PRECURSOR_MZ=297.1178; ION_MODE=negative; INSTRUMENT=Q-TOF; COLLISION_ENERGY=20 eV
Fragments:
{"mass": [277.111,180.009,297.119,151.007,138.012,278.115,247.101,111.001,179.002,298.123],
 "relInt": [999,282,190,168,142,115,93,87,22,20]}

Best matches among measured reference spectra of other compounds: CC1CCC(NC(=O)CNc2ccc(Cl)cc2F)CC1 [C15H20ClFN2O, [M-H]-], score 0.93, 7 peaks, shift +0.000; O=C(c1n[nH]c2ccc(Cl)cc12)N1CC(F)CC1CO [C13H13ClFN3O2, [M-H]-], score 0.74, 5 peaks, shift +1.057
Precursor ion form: [M-H]-
Candidate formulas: C15H20ClFN2O (+0.9 ppm), C13H19FN4OS (-4.3 ppm), C13H25ClFO2P (-4.7 ppm); 30 CHNOPSFCl formulas within 10 ppm
So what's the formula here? C15H20ClFN2O
Which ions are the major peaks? 277.111 C15H18ClN2O-; 180.009 C8H5ClN2O-; 151.007 C7H4ClN2-
What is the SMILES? CC1CCCCC1NC(=O)CNc1ccc(Cl)cc1F
